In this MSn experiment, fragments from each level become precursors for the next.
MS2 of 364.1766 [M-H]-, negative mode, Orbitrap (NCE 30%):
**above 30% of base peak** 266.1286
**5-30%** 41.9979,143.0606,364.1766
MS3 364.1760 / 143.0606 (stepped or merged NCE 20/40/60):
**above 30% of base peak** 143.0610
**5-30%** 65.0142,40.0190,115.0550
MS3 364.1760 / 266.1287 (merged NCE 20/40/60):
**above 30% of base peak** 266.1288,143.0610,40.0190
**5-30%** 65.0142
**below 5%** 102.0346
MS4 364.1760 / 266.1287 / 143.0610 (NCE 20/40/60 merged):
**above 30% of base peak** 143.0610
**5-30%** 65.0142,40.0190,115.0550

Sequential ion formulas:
C20H22N5O2-, minus C11H15N3O2 gives C9H7N2-
C20H22N5O2-, minus C4H6N2O gives C16H16N3O-, minus C7H9NO gives C9H7N2-
- Suggest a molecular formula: C20H23N5O2
- Identify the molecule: N-[1-(3-ETHYL-1,2,4-OXADIAZOL-5-YL)CYCLOHEXYL]-3-PHENYL-1H-PYRAZOLE-5-CARBOXAMIDE
- In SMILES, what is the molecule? CCc1noc(C2(NC(=O)c3cc(-c4ccccc4)n[nH]3)CCCCC2)n1
